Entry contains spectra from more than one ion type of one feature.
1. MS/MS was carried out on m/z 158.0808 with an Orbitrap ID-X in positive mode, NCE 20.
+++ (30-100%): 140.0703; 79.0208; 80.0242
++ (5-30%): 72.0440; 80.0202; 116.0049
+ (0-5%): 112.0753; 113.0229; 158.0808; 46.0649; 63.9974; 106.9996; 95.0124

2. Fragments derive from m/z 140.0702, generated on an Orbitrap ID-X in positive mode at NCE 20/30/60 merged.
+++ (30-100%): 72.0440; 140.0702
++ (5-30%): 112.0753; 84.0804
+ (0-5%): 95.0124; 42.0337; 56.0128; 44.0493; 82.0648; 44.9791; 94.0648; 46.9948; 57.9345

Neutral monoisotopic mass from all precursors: 157.0735 from 158.0808 as [M+H]+; 157.0735 from 140.0702 as [M+H-H2O]+.
FORMULA: C7H11NO3
FRAGMENTS: from the [M+H-H2O]+ precursor, 112.0753 C6H10NO+, 95.0124 C5H3O2+, 84.0804 C5H10N+, 72.0440 C3H6NO+, 42.0337 C2H4N+
SMILES: CN(C)C(=O)C1CC1C(=O)O
